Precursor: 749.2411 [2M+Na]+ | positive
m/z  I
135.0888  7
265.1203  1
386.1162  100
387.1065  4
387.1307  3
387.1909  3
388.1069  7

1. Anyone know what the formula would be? C17H21N3O4S
2. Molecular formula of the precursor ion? C34H42N6NaO8S2+
3. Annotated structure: CN(Cc1cn2c(n1)CCCC2)S(=O)(=O)c1ccc2c(c1)OCCO2
4. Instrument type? Bruker timsTOF Pro 2
5. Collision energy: 60 eV
6. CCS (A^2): 278.2
